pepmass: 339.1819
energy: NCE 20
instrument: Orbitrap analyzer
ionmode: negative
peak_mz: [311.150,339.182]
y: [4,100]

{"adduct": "[M-H]-", "formula": "C19H24N4O2", "smiles": "CNC(=O)c1cc2cc(NC(=O)C3CCN(C4CC4)CC3)ccc2[nH]1"}
